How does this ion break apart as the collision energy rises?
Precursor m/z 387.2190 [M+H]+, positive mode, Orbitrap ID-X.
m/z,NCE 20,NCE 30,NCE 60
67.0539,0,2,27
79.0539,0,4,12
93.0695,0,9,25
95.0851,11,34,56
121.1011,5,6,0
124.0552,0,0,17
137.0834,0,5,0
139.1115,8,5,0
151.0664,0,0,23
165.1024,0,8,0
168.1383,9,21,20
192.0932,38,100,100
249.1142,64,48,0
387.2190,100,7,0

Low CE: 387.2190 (C21H28FN4O2+) most intense. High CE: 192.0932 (C10H11FN3+) most intense.
{"formula": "C21H27FN4O2", "smiles": "Cc1cc(NC(=O)CNC2CCCC23CCOCC3)n(-c2ccc(F)cc2)n1"}
